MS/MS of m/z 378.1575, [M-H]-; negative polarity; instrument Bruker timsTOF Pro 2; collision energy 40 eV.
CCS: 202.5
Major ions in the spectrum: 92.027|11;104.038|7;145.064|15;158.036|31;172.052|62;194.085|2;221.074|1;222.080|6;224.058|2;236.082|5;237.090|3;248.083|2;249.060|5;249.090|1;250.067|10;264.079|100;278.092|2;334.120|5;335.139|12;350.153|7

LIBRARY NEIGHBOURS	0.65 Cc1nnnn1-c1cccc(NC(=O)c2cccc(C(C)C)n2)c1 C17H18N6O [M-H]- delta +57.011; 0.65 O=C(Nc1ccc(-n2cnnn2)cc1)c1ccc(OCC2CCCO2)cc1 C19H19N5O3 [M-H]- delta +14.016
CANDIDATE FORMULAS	C20H21N5O3 (+0.9 ppm), C10H27F2N7O2S2 (+3.2 ppm), C15H19F2N9O (-8.7 ppm); 77 CHNOPSFCl formulas within 10 ppm
FORMULA	C20H21N5O3
SMILES	Cc1nnnn1-c1cccc(NC(=O)c2cccc(OCC3CCCO3)c2)c1
